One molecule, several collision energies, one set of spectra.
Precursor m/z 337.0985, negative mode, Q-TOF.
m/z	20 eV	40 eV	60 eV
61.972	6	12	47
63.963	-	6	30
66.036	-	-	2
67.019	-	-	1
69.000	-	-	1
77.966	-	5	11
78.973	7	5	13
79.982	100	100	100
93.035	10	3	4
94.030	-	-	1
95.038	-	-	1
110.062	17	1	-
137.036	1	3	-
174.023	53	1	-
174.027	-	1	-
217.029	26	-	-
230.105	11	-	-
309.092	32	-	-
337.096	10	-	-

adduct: [M-H]-
formula: C14H18N4O4S
smiles: C#CCCC1(CCNC(=O)c2c(C)oc(C)c2S(N)(=O)=O)N=N1
